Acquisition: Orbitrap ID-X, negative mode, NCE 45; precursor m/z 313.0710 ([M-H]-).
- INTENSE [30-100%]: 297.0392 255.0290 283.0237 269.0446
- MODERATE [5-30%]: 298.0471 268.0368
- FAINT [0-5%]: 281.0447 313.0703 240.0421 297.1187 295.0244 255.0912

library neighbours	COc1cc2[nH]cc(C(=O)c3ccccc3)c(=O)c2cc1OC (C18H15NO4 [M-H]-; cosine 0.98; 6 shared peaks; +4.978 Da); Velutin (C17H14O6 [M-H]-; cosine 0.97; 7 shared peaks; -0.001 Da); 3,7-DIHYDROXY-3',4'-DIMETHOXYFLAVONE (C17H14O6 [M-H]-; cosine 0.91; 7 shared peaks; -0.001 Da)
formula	C17H14O6
name	4'-METHYLCHRYSOERIOL
smiles	COc1ccc(-c2cc(=O)c3c(O)cc(O)cc3o2)cc1OC
main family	Asteraceae
